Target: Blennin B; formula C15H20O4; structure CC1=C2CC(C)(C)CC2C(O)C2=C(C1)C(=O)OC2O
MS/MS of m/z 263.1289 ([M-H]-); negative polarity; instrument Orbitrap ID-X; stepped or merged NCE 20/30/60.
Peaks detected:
large (>30%): 201.1280 [C14H17O-] / 219.1382 [C14H19O2-] / 245.1170 [C15H17O3-]
medium (5-30%): 44.9980 [CHO2-] / 145.0660 [C10H9O-] / 173.1334 [C13H17-] / 175.1127 [C12H15O-] / 189.1283 [C13H17O-] / 191.1439 [C13H19O-] / 263.1272
small (<5%): 185.0971 [C13H13O-] / 217.1228 [C14H17O2-]
